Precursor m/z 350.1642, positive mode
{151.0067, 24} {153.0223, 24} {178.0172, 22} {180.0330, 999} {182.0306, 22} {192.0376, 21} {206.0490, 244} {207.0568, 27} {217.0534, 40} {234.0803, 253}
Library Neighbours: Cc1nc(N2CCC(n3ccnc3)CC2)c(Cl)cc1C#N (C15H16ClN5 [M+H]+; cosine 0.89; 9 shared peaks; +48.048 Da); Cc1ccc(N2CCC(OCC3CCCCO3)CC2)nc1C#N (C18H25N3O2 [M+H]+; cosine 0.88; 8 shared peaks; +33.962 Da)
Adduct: [M+H]+
Formula: C18H24ClN3O2
Rdbe: 8
Smiles: Cc1c(Cl)cnc(N2CCC(OCC3CCCCO3)CC2)c1C#N
Instrument: Bruker timsTOF Pro 2
Collision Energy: 40 eV
Ccs: 177.6
